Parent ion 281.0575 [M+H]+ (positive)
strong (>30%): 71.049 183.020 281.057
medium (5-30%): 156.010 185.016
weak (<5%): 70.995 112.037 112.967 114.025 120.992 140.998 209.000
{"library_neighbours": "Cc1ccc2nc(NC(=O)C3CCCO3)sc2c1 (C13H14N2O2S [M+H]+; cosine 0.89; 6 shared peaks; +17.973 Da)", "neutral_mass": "280.0493", "formula": "C10H11F3N2O2S", "precursor_ion": "C10H12F3N2O2S+", "fragments": "183.020 C5H6F3N2S+; 71.049 C4H7O+", "smiles": "Cc1nc(NC(=O)C2CCCO2)sc1C(F)(F)F", "instrument": "Bruker timsTOF Pro 2", "collision_energy": "stepped 20/40/60 eV", "ccs": "155.5"}
